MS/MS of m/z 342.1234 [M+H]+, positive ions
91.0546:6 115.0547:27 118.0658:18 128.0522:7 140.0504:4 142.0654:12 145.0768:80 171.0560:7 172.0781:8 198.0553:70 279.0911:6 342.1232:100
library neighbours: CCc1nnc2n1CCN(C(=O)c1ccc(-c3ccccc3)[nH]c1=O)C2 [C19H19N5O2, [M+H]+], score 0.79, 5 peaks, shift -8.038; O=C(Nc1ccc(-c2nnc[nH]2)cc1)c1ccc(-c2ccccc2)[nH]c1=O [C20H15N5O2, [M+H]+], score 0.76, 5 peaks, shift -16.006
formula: C21H15N3O2
fragments: 198.0553 C12H8NO2+; 145.0768 C9H9N2+; 142.0654 C10H8N+
groups: amide; benzene ring; pyridine
smiles: c1ccccc1-c1ccc(C(=O)Nc2cnc3ccccc3c2)c(=O)[nH]1
name: 2-oxo-6-phenyl-N-(quinolin-3-yl)-1,2-dihydropyridine-3-carboxamide
instrument: Bruker timsTOF Pro 2
collision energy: stepped 20/40/60 eV
ccs: 185.9
